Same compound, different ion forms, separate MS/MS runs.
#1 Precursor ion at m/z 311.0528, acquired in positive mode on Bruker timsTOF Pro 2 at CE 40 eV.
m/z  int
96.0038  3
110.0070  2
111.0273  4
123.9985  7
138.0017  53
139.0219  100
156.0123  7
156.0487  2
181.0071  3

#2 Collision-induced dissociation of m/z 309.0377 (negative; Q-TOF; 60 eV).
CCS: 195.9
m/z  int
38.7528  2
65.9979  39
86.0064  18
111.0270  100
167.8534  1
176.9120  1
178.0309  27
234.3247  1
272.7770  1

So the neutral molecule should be 310.0455 from 311.0528 as [M+H]+; 310.0450 from 309.0377 as [M-H]-.
Q: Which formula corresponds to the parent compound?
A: C13H14N2O3S2
Q: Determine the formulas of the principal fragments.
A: from the [M+H]+ precursor, 156.0123 C6H6NO2S+; 139.0219 C7H7OS+; 138.0017 C6H4NOS+; 123.9985 C6H4OS+; 111.0273 C6H7S+
Q: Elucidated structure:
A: CCc1ccc(C(=O)NCCc2nc(C(=O)O)cs2)s1
Q: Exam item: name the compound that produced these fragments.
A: 2-{2-[(5-ethylthiophen-2-yl)formamido]ethyl}-1,3-thiazole-4-carboxylic acid
